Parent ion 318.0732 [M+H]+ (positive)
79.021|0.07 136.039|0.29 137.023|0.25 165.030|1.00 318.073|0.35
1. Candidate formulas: C8H17Cl2N5O4 (+0.5 ppm), C14H11N3O6 (+3.6 ppm), C13H20NO2PS2 (-4.4 ppm); 34 CHNOPSFCl formulas within 5 ppm
2. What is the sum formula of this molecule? C14H11N3O6
3. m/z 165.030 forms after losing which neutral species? C7H7NO3
4. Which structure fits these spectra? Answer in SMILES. O=C(NN=Cc1ccc(O)c([N+](=O)[O-])c1)c1cc(O)cc(O)c1
5. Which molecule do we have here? Neuraminidase-IN-1
6. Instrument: Orbitrap ID-X
7. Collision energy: NCE 20
